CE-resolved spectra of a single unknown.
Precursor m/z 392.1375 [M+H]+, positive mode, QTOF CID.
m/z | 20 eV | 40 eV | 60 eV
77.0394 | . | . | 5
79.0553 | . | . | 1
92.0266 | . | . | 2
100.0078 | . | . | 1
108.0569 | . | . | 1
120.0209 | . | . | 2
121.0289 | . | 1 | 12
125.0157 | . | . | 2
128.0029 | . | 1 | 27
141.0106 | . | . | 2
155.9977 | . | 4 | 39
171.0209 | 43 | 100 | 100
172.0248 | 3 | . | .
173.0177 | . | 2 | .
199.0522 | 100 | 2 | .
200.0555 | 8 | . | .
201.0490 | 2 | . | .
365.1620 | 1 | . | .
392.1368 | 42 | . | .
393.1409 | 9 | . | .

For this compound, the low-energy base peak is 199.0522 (C10H12ClO2+) and the high-energy base peak is 171.0209 (C8H8ClO2+).
- Label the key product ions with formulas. 199.0522 C10H12ClO2+, 171.0209 C8H8ClO2+, 121.0289 C7H5O2+
- Molecular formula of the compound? C19H22ClN3O4
- Connectivity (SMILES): CCOc1c(Cl)cc(CNC(=O)c2ncoc2C2C3CNC2C3)cc1OC
- Common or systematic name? 5-{2-azabicyclo[2.1.1]hexan-5-yl}-N-[(3-chloro-4-ethoxy-5-methoxyphenyl)methyl]-1,3-oxazole-4-carboxamide
